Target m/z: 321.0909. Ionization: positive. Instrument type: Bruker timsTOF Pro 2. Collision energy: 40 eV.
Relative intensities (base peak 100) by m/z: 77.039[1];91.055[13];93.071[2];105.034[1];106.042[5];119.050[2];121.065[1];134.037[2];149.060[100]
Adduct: [M+H]+
Formula: C15H16N2O4S
Precursor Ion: C15H17N2O4S+
Smiles: COc1cc(C)ccc1C(=O)NC(C)c1ncc(C(=O)O)s1
